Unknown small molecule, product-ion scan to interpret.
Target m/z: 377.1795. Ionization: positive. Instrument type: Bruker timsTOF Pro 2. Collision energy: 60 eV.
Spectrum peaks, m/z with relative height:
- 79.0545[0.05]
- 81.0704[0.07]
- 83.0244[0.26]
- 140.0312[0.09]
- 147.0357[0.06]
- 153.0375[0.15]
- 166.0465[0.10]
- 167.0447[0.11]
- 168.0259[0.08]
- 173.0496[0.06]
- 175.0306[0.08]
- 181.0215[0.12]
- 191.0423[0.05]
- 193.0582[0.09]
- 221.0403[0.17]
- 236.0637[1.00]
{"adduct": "[M+H]+", "precursor_ion": "C19H23F2N4O2+", "formula": "C19H22F2N4O2", "smiles": "Cn1nc(-c2ccc(F)cc2F)cc1NC(=O)N1CCOCC2(CCC2)C1"}
